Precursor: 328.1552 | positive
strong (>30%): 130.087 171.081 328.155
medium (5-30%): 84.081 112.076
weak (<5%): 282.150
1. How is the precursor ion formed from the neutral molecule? [M+H]+
2. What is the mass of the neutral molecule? 327.1471
3. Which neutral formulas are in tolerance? C19H21NO4 (+2.6 ppm), C20H22FNS (+6.8 ppm), C12H26FN3O2S2 (+8.8 ppm); 39 CHNOPSFCl formulas within 10 ppm
4. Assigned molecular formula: C19H21NO4
5. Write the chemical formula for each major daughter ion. 171.081 C12H11O+, 130.087 C6H12NO2+, 112.076 C6H10NO+, 84.081 C5H10N+
6. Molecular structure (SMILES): c1cc(OC)cc2c(CC(=O)N3CCC(C)(C(=O)O)C3)cccc12
7. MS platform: Bruker timsTOF Pro 2
8. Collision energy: 20 eV
9. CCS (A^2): 175.4
